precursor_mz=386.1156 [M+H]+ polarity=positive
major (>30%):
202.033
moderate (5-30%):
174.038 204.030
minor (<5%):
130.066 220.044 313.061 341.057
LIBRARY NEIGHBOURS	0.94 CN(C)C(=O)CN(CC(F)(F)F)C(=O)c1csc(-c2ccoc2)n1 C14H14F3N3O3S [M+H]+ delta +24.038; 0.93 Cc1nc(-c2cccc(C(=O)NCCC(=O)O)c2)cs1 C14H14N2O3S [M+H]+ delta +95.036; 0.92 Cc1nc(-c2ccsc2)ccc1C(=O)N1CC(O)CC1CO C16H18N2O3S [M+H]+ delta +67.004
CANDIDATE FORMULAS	C17H18F3N3O2S (+3.0 ppm), C13H24ClF4NO3S (-4.8 ppm), C13H22Cl2F5N3 (-7.2 ppm); 143 CHNOPSFCl formulas within 10 ppm
FORMULA	C17H18F3N3O2S
SMILES	Cc1ccc(-c2nc(C(=O)N(CC(=O)N(C)C)CC(F)(F)F)cs2)cc1
INSTRUMENT	Bruker timsTOF Pro 2
COLLISION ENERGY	40 eV
CCS	182.8
